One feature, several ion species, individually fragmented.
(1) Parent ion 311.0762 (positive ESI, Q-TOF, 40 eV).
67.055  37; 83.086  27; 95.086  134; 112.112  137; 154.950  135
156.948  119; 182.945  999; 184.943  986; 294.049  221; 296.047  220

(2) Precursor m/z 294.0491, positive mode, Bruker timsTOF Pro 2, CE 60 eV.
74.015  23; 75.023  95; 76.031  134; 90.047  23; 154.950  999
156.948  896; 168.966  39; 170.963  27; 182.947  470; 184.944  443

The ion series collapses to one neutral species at 310.0689 from 311.0762 as [M+H]+, 310.0684 from 294.0491 as [M+H-NH3]+.
FORMULA: C14H19BrN2O
FRAGMENTS: from the [M+H]+ precursor, 294.049 C14H17BrNO+; 182.945 C7H4BrO+; 154.950 C6H4Br+; 112.112 C7H14N+; 95.086 C7H11+
SMILES: CC1CCCN(C(=O)c2ccccc2Br)C1CN
